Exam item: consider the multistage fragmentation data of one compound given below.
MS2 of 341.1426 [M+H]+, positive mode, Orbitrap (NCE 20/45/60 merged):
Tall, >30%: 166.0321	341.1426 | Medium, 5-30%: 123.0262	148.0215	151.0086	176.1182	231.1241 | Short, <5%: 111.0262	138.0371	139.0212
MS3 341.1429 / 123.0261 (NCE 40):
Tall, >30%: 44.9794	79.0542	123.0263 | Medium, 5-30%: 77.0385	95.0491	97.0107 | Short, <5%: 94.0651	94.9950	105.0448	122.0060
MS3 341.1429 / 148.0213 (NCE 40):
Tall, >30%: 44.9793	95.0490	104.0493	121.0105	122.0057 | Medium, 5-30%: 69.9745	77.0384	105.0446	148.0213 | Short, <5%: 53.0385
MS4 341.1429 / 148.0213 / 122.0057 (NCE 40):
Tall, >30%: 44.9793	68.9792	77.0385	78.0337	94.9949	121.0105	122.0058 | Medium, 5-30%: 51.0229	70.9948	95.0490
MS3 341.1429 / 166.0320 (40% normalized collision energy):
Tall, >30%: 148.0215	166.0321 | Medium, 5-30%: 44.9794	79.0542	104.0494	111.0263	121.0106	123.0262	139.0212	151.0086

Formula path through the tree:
C18H21N4OS+, minus C11H14N4O gives C7H7S+
C18H21N4OS+, minus C10H15N3O gives C8H6NS+, minus C2H2 gives C6H4NS+
C18H21N4OS+, minus C10H13N3 gives C8H8NOS+
Q: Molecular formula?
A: C18H20N4OS
Q: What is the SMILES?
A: CC(C)(C)c1cn2nc(C(=O)N3CCc4sccc4C3)ccc2n1
